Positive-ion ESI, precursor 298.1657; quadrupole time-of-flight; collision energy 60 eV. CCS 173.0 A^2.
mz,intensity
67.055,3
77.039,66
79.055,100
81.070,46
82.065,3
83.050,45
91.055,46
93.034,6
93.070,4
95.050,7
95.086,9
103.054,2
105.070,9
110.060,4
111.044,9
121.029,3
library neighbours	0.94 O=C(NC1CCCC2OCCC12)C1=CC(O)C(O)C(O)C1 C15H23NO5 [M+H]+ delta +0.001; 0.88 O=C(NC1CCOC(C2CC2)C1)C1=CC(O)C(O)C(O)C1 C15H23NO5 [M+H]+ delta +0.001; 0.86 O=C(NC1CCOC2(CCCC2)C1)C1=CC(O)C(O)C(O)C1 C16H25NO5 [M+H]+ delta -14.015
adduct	[M+H]+
formula	C15H23NO5
fragments	91.055 C7H7+; 79.055 C6H7+; 77.039 C6H5+
groups	amide; alcohol
smiles	O=C(NC1CCOC2(CCC2)C1)C1=CC(O)C(O)C(O)C1
